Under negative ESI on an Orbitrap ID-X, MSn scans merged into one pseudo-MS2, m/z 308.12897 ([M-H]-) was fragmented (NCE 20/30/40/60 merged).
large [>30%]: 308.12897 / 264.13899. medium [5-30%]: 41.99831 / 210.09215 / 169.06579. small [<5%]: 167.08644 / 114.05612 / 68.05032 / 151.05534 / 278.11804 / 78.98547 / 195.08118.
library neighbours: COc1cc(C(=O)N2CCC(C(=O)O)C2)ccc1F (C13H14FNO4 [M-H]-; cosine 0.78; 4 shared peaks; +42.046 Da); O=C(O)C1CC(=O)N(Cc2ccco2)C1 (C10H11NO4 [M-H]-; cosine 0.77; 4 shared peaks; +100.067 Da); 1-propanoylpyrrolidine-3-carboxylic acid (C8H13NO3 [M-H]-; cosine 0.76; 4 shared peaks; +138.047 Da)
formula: C19H19NO3
fragments: 264.13899 C18H18NO-, 210.09215 C14H12NO-, 167.08644 C13H11-, 114.05612 C5H8NO2-, 41.99831 CNO-
neutral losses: CO2 (carbon dioxide) to 264.13899
diagnostic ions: 41.99831 = cyanate
rdbe: 11
smiles: C1CN(C(=O)C2CC2c2ccc3ccccc3c2)CC1C(=O)O
